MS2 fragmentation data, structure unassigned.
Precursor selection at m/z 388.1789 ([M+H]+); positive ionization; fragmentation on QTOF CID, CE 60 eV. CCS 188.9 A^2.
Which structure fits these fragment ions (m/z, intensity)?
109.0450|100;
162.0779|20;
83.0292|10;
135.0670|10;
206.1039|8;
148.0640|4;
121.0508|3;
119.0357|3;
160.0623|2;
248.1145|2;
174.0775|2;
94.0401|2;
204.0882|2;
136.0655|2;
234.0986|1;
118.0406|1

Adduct [M+H]+ -> M = 388.1789 - 1.0073 = 387.1716 Da
Considering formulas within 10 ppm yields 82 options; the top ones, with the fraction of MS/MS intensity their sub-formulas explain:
C16H23F2N5O4 -0.5 ppm, 100%
C17H27FN3O4P -1.8 ppm, 100%
C19H22FN5O3 +2.5 ppm, 100%
C17H24F3N5S +3.0 ppm, 100%
Fragment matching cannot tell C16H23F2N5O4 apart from C19H22FN5O3; the correct formula is C19H22FN5O3 (+2.5 ppm, RDBE 11).
Fragment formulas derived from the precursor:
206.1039 C9H12N5O+, loss of C10H11FO2
162.0779 C7H8N5+, loss of C12H15FO3
135.0670 C6H7N4+, loss of C13H16FNO3
109.0450 C7H6F+, loss of C12H17N5O3; fluorobenzyl
Fragmentation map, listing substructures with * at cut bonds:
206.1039 *n1cnc2c(N3CCOCC3)ncnc21
135.0670 *Cn1cnc2c(*)ncnc21
109.0450 *Cc1ccccc1F
Structure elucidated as O(Cc1ccccc1F)CC(O)Cn1cnc2c(N3CCOCC3)ncnc21; its formula is C19H22FN5O3.
